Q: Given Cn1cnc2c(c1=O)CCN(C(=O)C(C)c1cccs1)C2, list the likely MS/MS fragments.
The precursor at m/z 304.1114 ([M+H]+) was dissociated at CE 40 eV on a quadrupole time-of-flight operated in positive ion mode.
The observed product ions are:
strong (>30%): 92.049 [C6H6N+] 111.027 [C6H7S+] 149.072 [C8H9N2O+] 192.077 [C9H10N3O2+]
medium (5-30%): 65.038 77.039 80.050 [C5H6N+] 108.044 [C6H6NO+] 123.058 137.071 [C7H9N2O+] 164.083 [C8H10N3O+] 166.098 [C8H12N3O+]
CCS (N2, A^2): 168.7
